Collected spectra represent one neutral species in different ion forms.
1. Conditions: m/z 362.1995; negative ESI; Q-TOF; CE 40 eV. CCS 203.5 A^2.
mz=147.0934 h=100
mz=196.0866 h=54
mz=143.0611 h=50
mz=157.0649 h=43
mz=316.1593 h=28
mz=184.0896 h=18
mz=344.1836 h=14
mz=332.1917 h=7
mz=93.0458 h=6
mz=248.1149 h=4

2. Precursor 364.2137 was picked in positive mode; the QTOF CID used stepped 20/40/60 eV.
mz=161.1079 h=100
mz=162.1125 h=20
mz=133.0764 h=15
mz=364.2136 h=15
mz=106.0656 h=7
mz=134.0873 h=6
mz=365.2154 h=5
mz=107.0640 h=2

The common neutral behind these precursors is 363.2068 from 362.1995 as [M-H]-, 363.2064 from 364.2137 as [M+H]+.
1. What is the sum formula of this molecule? C21H25N5O
2. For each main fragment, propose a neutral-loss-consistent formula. from the [M+H]+ precursor, 161.1079 C10H13N2+, 133.0764 C8H9N2+
3. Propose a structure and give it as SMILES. OCCn1nc(-c2ccccc2)cc1NCc1ccc(N2CCCC2)nc1
4. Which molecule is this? 2-[3-phenyl-5-({[6-(pyrrolidin-1-yl)pyridin-3-yl]methyl}amino)-1H-pyrazol-1-yl]ethan-1-ol
